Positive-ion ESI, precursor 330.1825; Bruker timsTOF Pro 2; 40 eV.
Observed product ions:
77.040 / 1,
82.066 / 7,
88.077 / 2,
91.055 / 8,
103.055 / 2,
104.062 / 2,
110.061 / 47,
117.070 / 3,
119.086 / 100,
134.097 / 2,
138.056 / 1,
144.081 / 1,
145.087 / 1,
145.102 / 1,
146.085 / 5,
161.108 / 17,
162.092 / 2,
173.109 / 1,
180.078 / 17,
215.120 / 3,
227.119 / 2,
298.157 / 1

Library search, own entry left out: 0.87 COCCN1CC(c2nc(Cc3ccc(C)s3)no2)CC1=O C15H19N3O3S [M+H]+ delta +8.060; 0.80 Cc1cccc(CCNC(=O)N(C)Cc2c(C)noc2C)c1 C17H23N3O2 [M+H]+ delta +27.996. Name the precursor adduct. [M+H]+. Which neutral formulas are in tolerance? C10H25ClFN7O2 (+3.0 ppm), C12H25F2N3O5 (-3.0 ppm), C18H23N3O3 (+3.9 ppm), C14H27F3NO2P (+6.3 ppm), C13H23F4N3O2 (+7.8 ppm); 34 CHNOPSFCl formulas within 10 ppm. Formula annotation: C18H23N3O3. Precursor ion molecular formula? C18H24N3O3+. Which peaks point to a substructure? 91.055 = benzyl/tropylium. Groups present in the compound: lactam, methoxy, benzene ring. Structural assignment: COCCN1CC(c2nc(Cc3cc(C)ccc3C)no2)CC1=O.
